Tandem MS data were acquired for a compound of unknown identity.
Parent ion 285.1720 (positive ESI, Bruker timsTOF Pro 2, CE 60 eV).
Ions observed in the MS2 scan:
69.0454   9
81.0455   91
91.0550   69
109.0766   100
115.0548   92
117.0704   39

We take [M+H]+, so the intact neutral weighs 285.1720 - 1.0073 = 284.1647 Da.
Got 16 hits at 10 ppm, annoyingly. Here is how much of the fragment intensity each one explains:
C13H21FN4O2 -0.5 ppm, 77%
C14H25N2O2P -2.3 ppm, 77%
C16H20N4O +3.6 ppm, 100%
C9H17FN10 +9.0 ppm, 100%
Both C16H20N4O and C9H17FN10 annotate the same product ions, yet the formula is C16H20N4O (+3.6 ppm, RDBE 9).
Fragment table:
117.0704 C9H9+, loss of C7H12N4O
115.0548 C9H7+, loss of C7H14N4O
109.0766 C6H9N2+, loss of C10H12N2O
91.0550 C7H7+, loss of C9H14N4O; benzyl/tropylium
81.0455 C4H5N2+, loss of C12H16N2O
Substructure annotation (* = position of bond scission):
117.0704 *CCC(*)c1ccccc1
115.0548 *CCC(*)c1ccccc1
109.0766 *CCCn1cccn1
91.0550 *C(*)c1ccccc1
Answer: 2-phenyl-N-[3-(1H-pyrazol-1-yl)propyl]azetidine-1-carboxamide; C16H20N4O; O=C(NCCCn1cccn1)N1CCC1c1ccccc1
